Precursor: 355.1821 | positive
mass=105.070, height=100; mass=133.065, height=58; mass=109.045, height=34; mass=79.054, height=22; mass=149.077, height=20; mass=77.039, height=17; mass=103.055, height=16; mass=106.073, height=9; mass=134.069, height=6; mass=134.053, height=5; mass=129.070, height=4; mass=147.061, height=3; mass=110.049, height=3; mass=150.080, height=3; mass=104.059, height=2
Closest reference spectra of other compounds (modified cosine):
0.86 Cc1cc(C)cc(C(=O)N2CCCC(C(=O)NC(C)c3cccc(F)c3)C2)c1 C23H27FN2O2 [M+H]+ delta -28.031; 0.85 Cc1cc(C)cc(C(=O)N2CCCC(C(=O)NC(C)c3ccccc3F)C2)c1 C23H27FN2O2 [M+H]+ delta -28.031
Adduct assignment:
[M+H]+
What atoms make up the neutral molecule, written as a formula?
C21H23FN2O2
Output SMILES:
Cc1cc(C)cc(C(=O)NCC(=O)N2CCCC2c2ccc(F)cc2)c1
Instrument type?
Bruker timsTOF Pro 2
CE:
60 eV
CCS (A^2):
186.2
